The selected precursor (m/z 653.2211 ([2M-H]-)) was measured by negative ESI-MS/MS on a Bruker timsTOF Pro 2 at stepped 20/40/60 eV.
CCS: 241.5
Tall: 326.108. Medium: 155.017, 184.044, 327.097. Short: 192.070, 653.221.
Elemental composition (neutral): C15H21NO5S
Major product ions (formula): 192.070 C7H14NO3S-; 184.044 C8H10NO2S-; 155.017 C7H7O2S-
Substructures: carboxylic acid; alcohol; sulfonamide; benzene ring
In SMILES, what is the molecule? Cc1c(C(=O)O)cccc1S(=O)(=O)N(C)C1CCC(O)CC1
